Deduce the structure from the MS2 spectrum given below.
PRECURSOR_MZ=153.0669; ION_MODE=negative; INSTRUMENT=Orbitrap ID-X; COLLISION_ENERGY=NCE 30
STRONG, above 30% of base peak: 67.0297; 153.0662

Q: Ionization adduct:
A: [M-H]-
Q: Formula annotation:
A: C7H10N2O2
Q: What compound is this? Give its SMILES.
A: CC(C)(C(=O)O)n1cccn1
